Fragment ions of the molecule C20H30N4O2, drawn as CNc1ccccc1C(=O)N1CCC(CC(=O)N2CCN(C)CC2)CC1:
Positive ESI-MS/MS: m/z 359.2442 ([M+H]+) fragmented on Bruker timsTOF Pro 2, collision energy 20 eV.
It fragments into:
strong (>30%): 134.060 [C8H8NO+] 359.245 [C20H31N4O2+]
medium (5-30%): 226.192 [C12H24N3O+] 252.171 [C13H22N3O2+]
weak (<5%): 208.181 [C12H22N3+]
CCS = 186.0
